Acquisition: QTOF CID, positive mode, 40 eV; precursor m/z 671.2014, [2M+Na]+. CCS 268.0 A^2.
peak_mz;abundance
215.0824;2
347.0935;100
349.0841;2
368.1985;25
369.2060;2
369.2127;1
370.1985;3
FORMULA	C17H16N4OS
FRAGMENTS	347.0935 C17H16N4NaOS+
RDBE	12
